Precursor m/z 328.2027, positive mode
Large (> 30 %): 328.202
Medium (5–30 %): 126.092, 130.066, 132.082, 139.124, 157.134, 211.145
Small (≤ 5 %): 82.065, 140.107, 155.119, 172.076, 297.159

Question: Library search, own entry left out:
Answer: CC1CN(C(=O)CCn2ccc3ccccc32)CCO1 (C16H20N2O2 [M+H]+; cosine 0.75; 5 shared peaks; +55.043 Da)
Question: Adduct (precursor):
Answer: [M+H]+
Question: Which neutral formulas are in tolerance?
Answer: C19H25N3O2 (+2.3 ppm), C16H29ClF3N (+4.2 ppm), C15H31ClFNO3 (-6.8 ppm), C16H26F5N (-9.5 ppm); 27 CHNOPSFCl formulas within 10 ppm
Question: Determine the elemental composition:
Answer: C19H25N3O2
Question: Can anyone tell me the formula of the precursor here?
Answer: C19H26N3O2+
Question: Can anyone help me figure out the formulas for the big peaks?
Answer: 211.145 C11H19N2O2+, 157.134 C8H17N2O+, 126.092 C7H12NO+
Question: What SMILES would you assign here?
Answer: CNC(=O)CC1CCN(C(=O)CCn2ccc3ccccc32)CC1
Question: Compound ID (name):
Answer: 2-{1-[3-(1H-indol-1-yl)propanoyl]piperidin-4-yl}-N-methylacetamide
Question: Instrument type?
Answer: Bruker timsTOF Pro 2
Question: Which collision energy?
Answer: 20 eV
Question: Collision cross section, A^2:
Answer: 173.2
